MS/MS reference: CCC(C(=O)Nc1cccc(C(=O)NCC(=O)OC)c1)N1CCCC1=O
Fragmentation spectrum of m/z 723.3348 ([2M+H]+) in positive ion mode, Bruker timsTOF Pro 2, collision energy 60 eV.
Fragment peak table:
126.0918 100
154.0868 12
273.1231 6
CCS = 260.1
